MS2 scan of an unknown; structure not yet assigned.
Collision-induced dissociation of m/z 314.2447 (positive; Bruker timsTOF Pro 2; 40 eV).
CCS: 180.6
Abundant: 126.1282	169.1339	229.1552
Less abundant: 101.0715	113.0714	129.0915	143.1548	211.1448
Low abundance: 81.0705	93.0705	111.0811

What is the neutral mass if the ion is [M+H]+? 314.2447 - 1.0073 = 313.2374 Da.
5 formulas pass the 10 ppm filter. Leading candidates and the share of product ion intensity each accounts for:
C16H31N3O3 +2.8 ppm, 100%
C14H28FN7 -5.1 ppm, 23%
C9H28FN9O2 +7.7 ppm, 7%
C11H29F2N7O -8.8 ppm, 2%
The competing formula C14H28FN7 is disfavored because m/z 211.1448, explained by C16H31N3O3 as C11H19N2O2+, is not a subformula ion of it.
Looks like C16H31N3O3 is the answer: fragments fit, +2.8 ppm, RDBE 3.
Fragment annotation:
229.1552 C11H21N2O3+, loss of piperidine (C5H11N)
211.1448 C11H19N2O2+, loss of C5H13NO
169.1339 C9H17N2O+, loss of C7H15NO2
129.0915 C7H13O2+, loss of C9H19N3O
126.1282 C8H16N+, loss of C8H16N2O3
113.0714 C5H9N2O+, loss of C11H23NO2
101.0715 C4H9N2O+, loss of C12H23NO2
Substructures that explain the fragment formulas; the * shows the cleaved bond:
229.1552 *CC(C)NC(=O)NCC1(CO)CCOCC1
211.1448 *CC(C)NC(=O)NCC1(C*)CCOCC1
169.1339 *C(=O)NC(C)CN1CCCCC1
129.0915 *CC1(CO)CCOCC1
The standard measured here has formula C16H31N3O3 and structure CC(CN1CCCCC1)NC(=O)NCC1(CO)CCOCC1.
